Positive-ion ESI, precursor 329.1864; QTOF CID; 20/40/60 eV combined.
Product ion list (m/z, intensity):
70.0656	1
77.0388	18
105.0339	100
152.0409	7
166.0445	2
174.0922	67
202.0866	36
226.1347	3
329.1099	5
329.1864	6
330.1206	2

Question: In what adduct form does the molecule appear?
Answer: [M+H-NH3]+
Question: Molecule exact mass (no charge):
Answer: 345.2052
Question: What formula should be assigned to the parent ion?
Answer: C19H25N2O3+
Question: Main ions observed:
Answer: 202.0866 C12H12NO2+; 174.0922 C11H12NO+; 105.0339 C7H5O+
Question: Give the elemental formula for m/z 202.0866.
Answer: C12H12NO2+
Question: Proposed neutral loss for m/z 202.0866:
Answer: C7H13NO
Question: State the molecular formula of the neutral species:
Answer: C19H27N3O3
Question: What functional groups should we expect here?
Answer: amide; alcohol; tertiary amine; benzene ring; piperidine
Question: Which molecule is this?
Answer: 4-hydroxy-1-{[3-(piperidine-1-carbonyl)phenyl]methyl}piperidine-4-carboxamide
Question: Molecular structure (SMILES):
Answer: NC(=O)C1(O)CCN(Cc2cccc(C(=O)N3CCCCC3)c2)CC1
